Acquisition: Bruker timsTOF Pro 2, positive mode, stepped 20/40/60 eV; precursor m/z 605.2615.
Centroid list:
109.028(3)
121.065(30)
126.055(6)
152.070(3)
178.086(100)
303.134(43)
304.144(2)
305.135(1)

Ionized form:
[2M+H]+
Exact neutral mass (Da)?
302.1267
What's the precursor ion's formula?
C32H37N4O8+
Give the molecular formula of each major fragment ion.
303.134 C16H19N2O4+, 178.086 C10H12NO2+, 126.055 C6H8NO2+, 121.065 C8H9O+, 109.028 C6H5O2+
Calculated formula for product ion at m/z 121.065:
C8H9O+
State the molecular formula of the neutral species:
C16H18N2O4
RDBE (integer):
9
Which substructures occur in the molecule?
amide, benzene ring, furan
Structure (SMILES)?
Cc1ccc(C(=O)NC(C)c2ccc(OCC(N)=O)cc2)o1
Name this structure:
N-{1-[4-(carbamoylmethoxy)phenyl]ethyl}-5-methylfuran-2-carboxamide
